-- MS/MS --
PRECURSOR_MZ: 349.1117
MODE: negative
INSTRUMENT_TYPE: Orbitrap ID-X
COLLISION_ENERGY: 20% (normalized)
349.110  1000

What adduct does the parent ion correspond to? [M-H]-
Elemental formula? C18H22O5S
Any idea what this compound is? Estrone sulfate
Any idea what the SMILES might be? CC12CCC3c4ccc(OS(=O)(=O)O)cc4CCC3C1CCC2=O
Natural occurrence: Homo sapiens
